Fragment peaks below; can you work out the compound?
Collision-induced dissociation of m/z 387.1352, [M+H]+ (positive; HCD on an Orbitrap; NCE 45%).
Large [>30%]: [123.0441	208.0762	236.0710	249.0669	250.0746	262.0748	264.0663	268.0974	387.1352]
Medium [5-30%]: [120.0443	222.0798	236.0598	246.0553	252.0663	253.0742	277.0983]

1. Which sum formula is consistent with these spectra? C23H18N2O4
2. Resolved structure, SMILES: COc1ccccc1-n1c(C=Cc2ccc(O)c(O)c2)nc2ccccc2c1=O
